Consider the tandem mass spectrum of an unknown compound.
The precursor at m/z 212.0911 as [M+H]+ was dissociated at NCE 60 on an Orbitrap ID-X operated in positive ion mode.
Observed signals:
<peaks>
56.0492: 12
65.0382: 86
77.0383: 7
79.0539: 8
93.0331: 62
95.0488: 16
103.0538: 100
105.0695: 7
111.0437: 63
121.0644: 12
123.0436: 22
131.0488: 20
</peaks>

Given [M+H]+, one obtains M = 212.0911 - 1.0073 = 211.0838 Da.
The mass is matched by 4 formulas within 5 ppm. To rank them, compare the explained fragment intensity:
C10H13NO4 -3.0 ppm, 95%
C11H14FNS +3.4 ppm, 53%
C5H14ClN5O2 +1.0 ppm, 3%
m/z 111.0437 unexplained by C11H14FNS; explained by C10H13NO4 as C6H7O2+.
Given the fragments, C10H13NO4 is the most plausible formula (-3.0 ppm; RDBE 5).
The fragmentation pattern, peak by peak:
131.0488 C9H7O+, loss of CH7NO3
123.0436 C7H7O2+, loss of C3H7NO2
111.0437 C6H7O2+, loss of C4H7NO2
103.0538 C8H7+, loss of C2H7NO4
95.0488 C6H7O+, loss of C4H7NO3
93.0331 C6H5O+, loss of C4H9NO3
65.0382 C5H5+, loss of C5H9NO4
Bond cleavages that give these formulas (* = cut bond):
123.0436 *Cc1ccc(O)c(O)c1
111.0437 *c1ccc(O)c(O)c1
The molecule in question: methyldopa (C10H13NO4), SMILES CC(N)(Cc1ccc(O)c(O)c1)C(=O)O.
Molecule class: Phenylpropanoic acids
